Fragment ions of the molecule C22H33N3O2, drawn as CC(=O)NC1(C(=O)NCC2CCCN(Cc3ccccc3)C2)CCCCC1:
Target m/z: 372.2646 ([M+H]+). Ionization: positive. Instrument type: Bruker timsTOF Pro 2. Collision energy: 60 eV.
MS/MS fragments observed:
81.071	6
91.055	74
96.081	2
98.097	100
140.108	2
188.145	5
Ion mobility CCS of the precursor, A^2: 192.4
